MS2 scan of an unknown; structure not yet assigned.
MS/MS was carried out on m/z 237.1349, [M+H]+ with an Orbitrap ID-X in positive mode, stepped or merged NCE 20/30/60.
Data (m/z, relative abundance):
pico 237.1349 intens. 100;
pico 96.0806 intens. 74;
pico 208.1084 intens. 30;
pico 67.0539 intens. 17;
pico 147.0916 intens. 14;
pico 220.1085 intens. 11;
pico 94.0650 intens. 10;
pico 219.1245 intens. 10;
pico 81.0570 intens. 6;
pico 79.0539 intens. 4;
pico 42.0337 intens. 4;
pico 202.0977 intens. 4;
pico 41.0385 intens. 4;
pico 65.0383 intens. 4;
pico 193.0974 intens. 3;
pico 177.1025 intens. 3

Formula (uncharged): C11H16N4O2
Please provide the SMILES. NC(=O)c1cc2n(n1)CC1(CCNCC1)OC2
